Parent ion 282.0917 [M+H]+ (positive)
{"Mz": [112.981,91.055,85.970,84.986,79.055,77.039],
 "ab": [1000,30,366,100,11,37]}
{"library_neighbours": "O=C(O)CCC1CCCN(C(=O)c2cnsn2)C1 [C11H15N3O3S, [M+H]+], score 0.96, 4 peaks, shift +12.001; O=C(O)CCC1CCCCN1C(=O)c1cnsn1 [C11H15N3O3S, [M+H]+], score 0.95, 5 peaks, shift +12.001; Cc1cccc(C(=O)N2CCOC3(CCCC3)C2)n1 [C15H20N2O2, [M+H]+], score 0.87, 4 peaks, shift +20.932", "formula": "C12H15N3O3S", "precursor_ion": "C12H16N3O3S+", "smiles": "O=C(O)CC1CC2(CCC2)CN1C(=O)c1cnsn1", "instrument": "Bruker timsTOF Pro 2", "collision_energy": "60 eV", "ccs": "161.1"}
